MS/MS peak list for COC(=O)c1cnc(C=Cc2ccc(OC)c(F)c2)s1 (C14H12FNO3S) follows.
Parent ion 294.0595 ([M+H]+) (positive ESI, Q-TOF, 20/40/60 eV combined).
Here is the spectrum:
strong (>30%): 250.034 294.061
medium (5-30%): 134.041 190.013 191.020 232.043 262.034 278.029 279.036
weak (<5%): 152.010 162.036 192.027 219.015 231.036 234.038 235.010 236.017 238.034 249.025
CCS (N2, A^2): 167.6
